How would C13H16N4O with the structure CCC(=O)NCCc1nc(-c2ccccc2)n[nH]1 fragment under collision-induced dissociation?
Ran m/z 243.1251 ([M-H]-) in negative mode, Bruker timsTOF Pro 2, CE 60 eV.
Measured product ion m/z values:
- 102.035[0.02]
- 114.036[0.03]
- 115.043[1.00]
- 157.063[0.13]
- 158.073[0.68]
- 170.071[0.04]
CCS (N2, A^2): 161.8
